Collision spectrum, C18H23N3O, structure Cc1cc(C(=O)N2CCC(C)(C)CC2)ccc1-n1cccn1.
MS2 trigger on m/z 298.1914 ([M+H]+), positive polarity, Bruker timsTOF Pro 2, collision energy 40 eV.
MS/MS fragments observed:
185.0714	100
157.0763	17
130.0658	10
298.1912	7
98.0969	6
97.1016	4
140.1079	3
89.0388	3
156.0683	3
CCS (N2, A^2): 178.1
